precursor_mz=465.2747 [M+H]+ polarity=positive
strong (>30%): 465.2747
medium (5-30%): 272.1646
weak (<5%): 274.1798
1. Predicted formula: C28H36N2O4
2. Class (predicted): Alkaloids and derivatives / Emetine alkaloids
3. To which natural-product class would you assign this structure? Alkaloids > Tyrosine alkaloids > Isoquinoline alkaloids
4. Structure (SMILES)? c1c2c(cc(OC)c1OC)C1CC(CC3=NCCc4cc(O)c(OC)cc43)C(CC)CN1CC2
5. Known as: Psychotrine
6. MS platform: Orbitrap ID-X
7. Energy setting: 20% (normalized)
